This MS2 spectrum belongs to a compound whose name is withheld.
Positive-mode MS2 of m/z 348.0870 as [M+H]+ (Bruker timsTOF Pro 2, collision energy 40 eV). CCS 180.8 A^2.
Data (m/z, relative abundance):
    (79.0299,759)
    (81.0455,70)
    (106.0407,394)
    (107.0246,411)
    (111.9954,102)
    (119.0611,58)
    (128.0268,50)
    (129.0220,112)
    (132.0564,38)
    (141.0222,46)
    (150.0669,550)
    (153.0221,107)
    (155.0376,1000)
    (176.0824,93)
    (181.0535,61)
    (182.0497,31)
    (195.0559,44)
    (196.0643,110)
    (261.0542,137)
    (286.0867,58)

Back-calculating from [M+H]+, 348.0870 - 1.0073 yields a neutral mass of 347.0797 Da.
Of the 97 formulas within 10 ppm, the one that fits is C15H14ClN5O3 (+3.5 ppm, RDBE 11).
Observed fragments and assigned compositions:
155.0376 C7H8ClN2+, loss of C8H7N3O3
150.0669 C7H8N3O+, loss of C8H7ClN2O2
107.0246 C5H3N2O+, loss of C10H12ClN3O2
106.0407 C5H4N3+, loss of C10H11ClN2O3
79.0299 C4H3N2+, loss of C11H12ClN3O3
Fragment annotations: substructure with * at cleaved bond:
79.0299 *c1cnc(*)cn1
Everything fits O=C(O)c1cnc(C(=O)N2CCN(c3ccc(Cl)cn3)CC2)cn1, a C15H14ClN5O3 molecule.
